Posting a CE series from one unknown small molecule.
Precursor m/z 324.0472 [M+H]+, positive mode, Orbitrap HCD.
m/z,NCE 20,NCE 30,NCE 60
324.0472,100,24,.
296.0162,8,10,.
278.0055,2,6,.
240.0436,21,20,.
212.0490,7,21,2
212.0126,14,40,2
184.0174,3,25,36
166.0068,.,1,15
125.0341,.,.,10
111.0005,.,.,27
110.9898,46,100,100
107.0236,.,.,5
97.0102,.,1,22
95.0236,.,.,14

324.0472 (C13H14N3O3S2+) dominates at low energy and 110.9898 (C5H3OS+) at high energy.
Molecular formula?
C13H13N3O3S2
Structure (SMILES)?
CCOC(=O)c1cnc(SCC(=O)c2cccs2)nc1N
Name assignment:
ethyl 4-amino-2-{[2-oxo-2-(2-thienyl)ethyl]sulfanyl}-5-pyrimidinecarboxylate
